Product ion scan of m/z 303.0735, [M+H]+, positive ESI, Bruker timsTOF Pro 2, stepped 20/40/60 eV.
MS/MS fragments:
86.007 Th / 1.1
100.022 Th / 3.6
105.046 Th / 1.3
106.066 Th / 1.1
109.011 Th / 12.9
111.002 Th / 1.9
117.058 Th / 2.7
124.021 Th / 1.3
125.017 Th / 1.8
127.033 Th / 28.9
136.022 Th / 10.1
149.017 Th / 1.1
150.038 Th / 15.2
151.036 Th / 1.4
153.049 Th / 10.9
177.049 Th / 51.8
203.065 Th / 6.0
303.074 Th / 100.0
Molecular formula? C14H14N4S2
Give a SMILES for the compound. c1ccc2sc(N3CCN(c4nccs4)CC3)nc2c1
Which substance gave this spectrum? 2-[4-(1,3-thiazol-2-yl)piperazin-1-yl]-1,3-benzothiazole
